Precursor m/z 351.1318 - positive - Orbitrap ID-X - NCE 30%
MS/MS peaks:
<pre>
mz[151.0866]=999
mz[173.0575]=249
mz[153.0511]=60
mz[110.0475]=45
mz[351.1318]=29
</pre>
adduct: [M+H]+
formula: C18H17F3N2O2
groups: amide; benzene ring; pyridine; trifluoromethyl
smiles: c1cccc(C(C)C(=O)N2CC(C)Oc3ncccc32)c1C(F)(F)F
